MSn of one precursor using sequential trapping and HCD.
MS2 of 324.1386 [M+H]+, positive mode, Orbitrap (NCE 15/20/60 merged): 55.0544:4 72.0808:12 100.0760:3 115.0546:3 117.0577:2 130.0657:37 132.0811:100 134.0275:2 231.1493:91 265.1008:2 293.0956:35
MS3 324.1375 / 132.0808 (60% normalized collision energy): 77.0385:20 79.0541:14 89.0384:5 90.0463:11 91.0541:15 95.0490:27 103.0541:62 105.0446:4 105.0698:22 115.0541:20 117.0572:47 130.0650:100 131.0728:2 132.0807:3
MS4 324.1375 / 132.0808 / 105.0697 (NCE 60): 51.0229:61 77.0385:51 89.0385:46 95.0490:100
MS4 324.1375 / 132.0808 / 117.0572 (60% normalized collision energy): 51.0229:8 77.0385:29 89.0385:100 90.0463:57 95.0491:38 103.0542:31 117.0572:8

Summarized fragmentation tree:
C15H22N3O3S+, minus C6H12N2O3S gives C9H10N+, minus CHN gives C8H9+
C15H22N3O3S+, minus C6H12N2O3S gives C9H10N+, minus CH3 gives C8H7N+
1. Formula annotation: C15H21N3O3S
2. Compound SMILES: CNS(=O)(=O)N1Cc2ccccc2CC1C(=O)N1CCCC1
